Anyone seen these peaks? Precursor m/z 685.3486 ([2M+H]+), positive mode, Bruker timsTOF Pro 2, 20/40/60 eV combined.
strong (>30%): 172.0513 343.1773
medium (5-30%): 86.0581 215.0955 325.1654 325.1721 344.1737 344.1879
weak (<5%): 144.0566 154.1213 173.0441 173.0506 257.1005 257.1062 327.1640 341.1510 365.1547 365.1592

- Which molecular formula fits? C18H22N4O3
- Elemental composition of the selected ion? C36H45N8O6+
- What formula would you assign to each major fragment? 343.1773 C18H23N4O3+, 325.1654 C18H21N4O2+, 172.0513 C9H6N3O+, 154.1213 C9H16NO+, 86.0581 C4H8NO+
- Key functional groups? amide, alcohol, benzene ring, morpholine
- Which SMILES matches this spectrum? O=C(c1ccc(-c2ncn[nH]2)cc1)N1CCOCC1C1CCCC1O
